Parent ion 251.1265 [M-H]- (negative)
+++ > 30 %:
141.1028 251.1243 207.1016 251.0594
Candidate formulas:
C12H19F3O2 (+0.2 ppm), C10H16N6O2 (+1.2 ppm), C15H21FS (-4.1 ppm), C15H18F2O (+4.8 ppm); 6 CHNOPSFCl formulas within 5 ppm
MolecularFormula:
C10H16N6O2
Count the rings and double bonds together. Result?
6
MS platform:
Orbitrap ID-X
CE:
NCE 15%
